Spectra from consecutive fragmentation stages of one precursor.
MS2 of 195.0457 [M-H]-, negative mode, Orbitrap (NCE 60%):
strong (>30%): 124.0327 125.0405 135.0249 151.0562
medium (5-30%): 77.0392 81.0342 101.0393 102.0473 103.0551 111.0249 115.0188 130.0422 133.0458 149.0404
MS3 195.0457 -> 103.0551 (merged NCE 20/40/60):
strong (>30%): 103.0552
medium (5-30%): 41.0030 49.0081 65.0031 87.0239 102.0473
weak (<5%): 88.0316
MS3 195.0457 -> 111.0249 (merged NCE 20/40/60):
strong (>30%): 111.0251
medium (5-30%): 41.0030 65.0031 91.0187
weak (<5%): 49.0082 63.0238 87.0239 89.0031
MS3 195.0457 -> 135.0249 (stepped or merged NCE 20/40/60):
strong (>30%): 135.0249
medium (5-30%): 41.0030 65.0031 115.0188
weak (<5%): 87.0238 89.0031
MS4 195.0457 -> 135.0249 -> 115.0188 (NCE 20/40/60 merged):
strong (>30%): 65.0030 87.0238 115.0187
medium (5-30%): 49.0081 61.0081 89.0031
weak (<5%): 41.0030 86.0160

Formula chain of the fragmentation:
C10H8FO3- -(C2HFO3)-> C8H7-
C10H8FO3- -(C4H4O2)-> C6H4FO-
C10H8FO3- -(C2H4O2)-> C8H4FO- -(FH)-> C8H3O-
1. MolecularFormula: C10H9FO3
2. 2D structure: O=C(O)C1CCc2cc(F)ccc2O1
